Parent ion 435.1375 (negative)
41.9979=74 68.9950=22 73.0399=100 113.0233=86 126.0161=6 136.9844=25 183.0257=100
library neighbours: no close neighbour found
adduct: [M-H]-
neutral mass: 436.1457
candidate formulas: C18H23F3N2O7 (-2.2 ppm), C28H16N6 (+2.6 ppm), C12H27F2N6O5PS (-4.9 ppm); 123 CHNOPSFCl formulas within 5 ppm
formula: C18H23F3N2O7
diagnostic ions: 41.9979 = cyanate
groups: ester, alcohol, methoxy, urea, benzene ring, trifluoromethyl
smiles: C(=O)(OCC)C1C(c2cc(OC)c(OC)c(OC)c2)NC(=O)N(C)C1(O)C(F)(F)F
instrument: Orbitrap ID-X
collision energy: NCE 30%
